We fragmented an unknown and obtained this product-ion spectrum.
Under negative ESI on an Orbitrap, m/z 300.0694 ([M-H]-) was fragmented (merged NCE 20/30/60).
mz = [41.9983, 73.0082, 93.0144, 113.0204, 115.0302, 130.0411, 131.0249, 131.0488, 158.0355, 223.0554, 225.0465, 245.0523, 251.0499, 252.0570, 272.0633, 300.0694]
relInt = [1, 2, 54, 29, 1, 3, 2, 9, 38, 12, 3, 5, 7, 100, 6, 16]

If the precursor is [M-H]-, then M = 300.0694 + 1.0073 = 301.0767 Da.
Even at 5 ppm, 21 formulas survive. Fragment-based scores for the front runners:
C7H17FN5O3PS -2.3 ppm, 85%
C11H15F4NO2S +2.4 ppm, 49%
C14H9F2N5O -2.8 ppm, 99%
C6H11ClF3N9 -3.7 ppm, 94%
C9H21ClN3O2PS -4.6 ppm, 48%
Discriminating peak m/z 41.9983: C14H9F2N5O explains as CNO-; C6H11ClF3N9 has no candidate.
Preferred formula C14H9F2N5O -- -2.8 ppm, RDBE 12, strongest fragment support.
Fragment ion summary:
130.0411 C7H4N3-, loss of C7H4F2N2O
113.0204 C6H3F2-, loss of C8H5N5O
93.0144 C6H2F-, loss of C8H6FN5O
Possible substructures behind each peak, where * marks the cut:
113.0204 *c1ccc(F)cc1F
Taken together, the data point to 2,4-difluoro-N-[4-(1H-tetrazol-1-yl)phenyl]benzamide (C14H9F2N5O; O=C(Nc1ccc(-n2cnnn2)cc1)c1ccc(F)cc1F).
